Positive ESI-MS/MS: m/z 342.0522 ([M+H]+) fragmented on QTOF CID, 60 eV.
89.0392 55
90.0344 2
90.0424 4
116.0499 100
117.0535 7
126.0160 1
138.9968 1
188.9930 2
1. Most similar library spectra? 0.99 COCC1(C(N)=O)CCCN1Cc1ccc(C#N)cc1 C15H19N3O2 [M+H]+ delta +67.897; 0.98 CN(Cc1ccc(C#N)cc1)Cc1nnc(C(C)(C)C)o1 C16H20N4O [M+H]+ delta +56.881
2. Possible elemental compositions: C16H8FN3O5 (+0.4 ppm), C9H16N3O7PS (+0.8 ppm), C14H10F3N3O2S (+1.0 ppm), C11H8F5N3O4 (+4.2 ppm); 105 CHNOPSFCl formulas within 10 ppm
3. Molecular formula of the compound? C14H10F3N3O2S
4. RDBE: 10
5. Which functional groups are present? nitrile, sulfonamide, benzene ring, pyridine, trifluoromethyl
6. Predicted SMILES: N#Cc1ccc(CS(=O)(=O)Nc2cccc(C(F)(F)F)n2)cc1
